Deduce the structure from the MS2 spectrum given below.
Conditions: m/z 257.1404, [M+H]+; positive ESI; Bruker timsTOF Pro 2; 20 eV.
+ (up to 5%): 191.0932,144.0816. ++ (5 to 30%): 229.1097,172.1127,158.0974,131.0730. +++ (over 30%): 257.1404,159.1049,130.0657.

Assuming [M+H]+, subtracting the adduct gives 257.1404 - 1.0073 = 256.1331 Da for the neutral.
There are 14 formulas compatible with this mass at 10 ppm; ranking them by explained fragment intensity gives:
C14H16N4O +2.8 ppm, 100%
C7H13FN10 +8.8 ppm, 90%
C11H17FN4O2 -1.7 ppm, 57%
C9H16F4N4 +7.9 ppm, 56%
C9H22FN2O3P -8.1 ppm, 54%
The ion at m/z 229.1097 discriminates the candidates: C14H16N4O gives C12H13N4O+, while C7H13FN10 offers no subformula.
C14H16N4O is favoured by the fragmentation data (+2.8 ppm; RDBE 9).
Main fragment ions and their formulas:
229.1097 C12H13N4O+, loss of ethylene (C2H4)
172.1127 C12H14N+, loss of C2H3N3O
159.1049 C11H13N+, loss of C3H4N3O
158.0974 C11H12N+, loss of C3H5N3O
131.0730 C9H9N+, loss of C5H8N3O
130.0657 C9H8N+, loss of C5H9N3O
Q: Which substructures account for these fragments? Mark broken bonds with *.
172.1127 *CN1CC2(CCC2)c2ccccc21
159.1049 *N1CC2(CCC2)c2ccccc21
158.0974 *N1CC2(CCC2)c2ccccc21
This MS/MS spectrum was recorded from C(c1nc(=O)[nH][nH]1)N1CC2(CCC2)c2ccccc21, which has the formula C14H16N4O.
